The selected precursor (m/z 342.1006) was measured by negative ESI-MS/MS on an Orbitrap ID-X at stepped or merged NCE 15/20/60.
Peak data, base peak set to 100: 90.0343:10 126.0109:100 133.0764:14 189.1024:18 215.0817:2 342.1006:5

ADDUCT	[M-H]-
FORMULA	C18H18ClN3O2
FRAGMENTS	90.0343 C6H4N-
SMILES	Clc1ccccc1NC(=O)Nc1cccc(N2CCCCC2=O)c1
